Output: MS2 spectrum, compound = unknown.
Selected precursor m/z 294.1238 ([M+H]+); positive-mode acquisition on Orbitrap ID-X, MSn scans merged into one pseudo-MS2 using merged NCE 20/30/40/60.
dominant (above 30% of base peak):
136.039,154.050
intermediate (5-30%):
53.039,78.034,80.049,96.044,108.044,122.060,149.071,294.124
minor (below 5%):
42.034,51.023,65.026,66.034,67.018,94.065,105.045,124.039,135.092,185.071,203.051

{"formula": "C17H15N3O2", "smiles": "CN(C(=O)c1cccn(C)c1=O)c1ccc2ccccc2n1"}
